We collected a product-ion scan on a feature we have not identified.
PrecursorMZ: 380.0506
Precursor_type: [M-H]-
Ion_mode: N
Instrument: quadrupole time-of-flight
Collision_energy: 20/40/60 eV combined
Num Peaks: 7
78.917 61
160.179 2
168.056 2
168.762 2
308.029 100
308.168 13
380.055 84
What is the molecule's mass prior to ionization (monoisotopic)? 381.0576
Deduce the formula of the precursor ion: C17H19BrNO4-
Identify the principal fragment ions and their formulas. 308.029 C14H15BrNO2-, 78.917 Br-
Fragment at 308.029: C14H15BrNO2-
What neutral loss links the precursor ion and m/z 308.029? C3H4O2
Hallmark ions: 78.917 = bromide
Formula: C17H20BrNO4
Note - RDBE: 8
Detected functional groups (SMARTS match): carboxylic acid; amide; benzene ring; aryl bromide
What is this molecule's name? rac-3-{N-[(3-bromophenyl)methyl]-1-[(1R,2S,4S)-7-oxabicyclo[2.2.1]heptan-2-yl]formamido}propanoic acid
Inferred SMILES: O=C(O)CCN(Cc1cccc(Br)c1)C(=O)C1CC2CCC1O2
